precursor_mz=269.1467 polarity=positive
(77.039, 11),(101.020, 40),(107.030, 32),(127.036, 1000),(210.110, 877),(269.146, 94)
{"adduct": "[M+H]+", "neutral_mass": "268.1387", "candidate_formulas": "C9H24N4OS2 (+1.0 ppm), C14H18F2N2O (+2.6 ppm), C10H25N2O2PS (+7.4 ppm), C7H15F3N8 (+8.4 ppm), C11H22F2N2OS (-9.9 ppm); 17 CHNOPSFCl formulas within 10 ppm", "formula": "C14H18F2N2O", "fragments": "210.110 C12H14F2N+, 127.036 C7H5F2+", "smiles": "NC(=O)CC1CCCCN1Cc1c(F)cccc1F", "name": "2-{1-[(2,6-difluorophenyl)methyl]piperidin-2-yl}acetamide", "instrument": "Bruker timsTOF Pro 2", "collision_energy": "stepped 20/40/60 eV", "ccs": "153.2"}
